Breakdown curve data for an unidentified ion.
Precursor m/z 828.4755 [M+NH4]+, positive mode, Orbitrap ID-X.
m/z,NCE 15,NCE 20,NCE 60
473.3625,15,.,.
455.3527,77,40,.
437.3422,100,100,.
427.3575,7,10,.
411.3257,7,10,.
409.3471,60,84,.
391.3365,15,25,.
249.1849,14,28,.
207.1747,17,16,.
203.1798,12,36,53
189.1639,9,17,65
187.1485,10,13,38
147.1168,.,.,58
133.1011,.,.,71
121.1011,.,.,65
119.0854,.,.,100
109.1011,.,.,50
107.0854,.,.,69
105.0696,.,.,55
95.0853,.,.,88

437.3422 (C30H45O2+) rules the low-energy spectrum, and 119.0854 (C9H11+) rules the high-energy one.
1. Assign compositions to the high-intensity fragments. 473.3625 C30H49O4+; 455.3527 C30H47O3+; 437.3422 C30H45O2+; 427.3575 C29H47O2+; 411.3257 C28H43O2+; 409.3471 C29H45O+; 391.3365 C29H43+; 249.1849 C16H25O2+
2. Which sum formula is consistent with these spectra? C42H66O15
3. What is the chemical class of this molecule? Lipids and lipid-like molecules > Prenol lipids > Terpene glycosides
4. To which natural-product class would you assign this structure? Terpenoids > Triterpenoids > Oleanane triterpenoids
5. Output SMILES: CC1(C)CCC2(C(=O)OC3OC(CO)C(O)C(O)C3O)CCC3(C)C(=CCC4C5(C)CC(O)C(OC6OC(C(=O)O)C(O)C(O)C6O)C(C)(C)C5CCC43C)C2C1
6. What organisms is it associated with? Galium rivale
